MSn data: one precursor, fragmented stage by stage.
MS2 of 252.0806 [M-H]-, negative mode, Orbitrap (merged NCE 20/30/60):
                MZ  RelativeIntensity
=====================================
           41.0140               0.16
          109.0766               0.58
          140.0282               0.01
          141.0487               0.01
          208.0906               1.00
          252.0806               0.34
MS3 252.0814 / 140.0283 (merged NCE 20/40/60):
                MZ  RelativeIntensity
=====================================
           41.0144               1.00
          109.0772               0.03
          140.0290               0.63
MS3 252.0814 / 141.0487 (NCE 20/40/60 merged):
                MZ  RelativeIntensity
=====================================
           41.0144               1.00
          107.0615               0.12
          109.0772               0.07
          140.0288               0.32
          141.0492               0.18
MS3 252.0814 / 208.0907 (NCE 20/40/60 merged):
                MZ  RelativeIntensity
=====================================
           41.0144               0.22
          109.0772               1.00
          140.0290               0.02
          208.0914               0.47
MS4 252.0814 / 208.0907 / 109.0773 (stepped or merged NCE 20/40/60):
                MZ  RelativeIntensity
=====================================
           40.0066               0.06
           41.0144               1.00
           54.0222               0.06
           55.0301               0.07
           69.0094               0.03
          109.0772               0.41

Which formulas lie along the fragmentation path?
C11H14N3O2S-, minus C6H8O2 gives C5H6N3S-
C11H14N3O2S-, minus CO2 gives C10H14N3S-
Question: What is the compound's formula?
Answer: C11H15N3O2S
Question: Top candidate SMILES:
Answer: O=C(O)C1CCCN(c2nc(C3CC3)ns2)C1
